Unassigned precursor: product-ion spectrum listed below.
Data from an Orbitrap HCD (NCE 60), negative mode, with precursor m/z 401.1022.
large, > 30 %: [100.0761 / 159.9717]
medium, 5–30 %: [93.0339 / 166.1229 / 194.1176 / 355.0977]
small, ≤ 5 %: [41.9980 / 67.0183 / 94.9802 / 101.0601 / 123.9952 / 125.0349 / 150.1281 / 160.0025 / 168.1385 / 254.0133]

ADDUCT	[M+HCOO]-
FORMULA	C17H22Cl2N2O2
NAME	N-(3,4-dichlorophenyl)-1-(2,2-dimethylpropanoyl)piperidine-4-carboxamide
SMILES	CC(C)(C)C(=O)N1CCC(C(=O)Nc2ccc(Cl)c(Cl)c2)CC1
